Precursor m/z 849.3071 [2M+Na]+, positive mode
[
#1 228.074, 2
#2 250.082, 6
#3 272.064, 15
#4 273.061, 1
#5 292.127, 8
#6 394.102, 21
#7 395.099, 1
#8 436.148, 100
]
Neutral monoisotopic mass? 413.1587. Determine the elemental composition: C21H23N3O6. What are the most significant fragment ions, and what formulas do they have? 436.148 C21H23N3NaO6+; 394.102 C18H17N3NaO6+; 272.064 C11H11N3NaO4+; 250.082 C11H12N3O4+. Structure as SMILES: CC1=C(C(=O)OC(C)C)C(c2ccc3c(c2)OCO3)c2c(n(C)c(=O)n(C)c2=O)N1. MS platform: Bruker timsTOF Pro 2. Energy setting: 60 eV. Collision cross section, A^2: 287.2.
